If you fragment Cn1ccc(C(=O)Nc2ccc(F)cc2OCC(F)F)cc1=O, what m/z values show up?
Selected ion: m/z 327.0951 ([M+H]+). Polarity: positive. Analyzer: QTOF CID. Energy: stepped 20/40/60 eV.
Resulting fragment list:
weak [below 5%]: 130.0656; 176.0708; 217.0775 [C12H10FN2O+]; 262.0748 [C13H11FN2O3+] | medium [5-30%]: 80.0496 [C5H6N+]; 108.0449 [C6H6NO+]; 136.0398 [C7H6NO2+]; 233.0727; 234.0800 [C12H11FN2O2+]; 245.0723 [C13H10FN2O2+] | strong [above 30% of base peak]: 109.0525 [C6H7NO+]; 327.0954 [C15H14F3N2O3+]
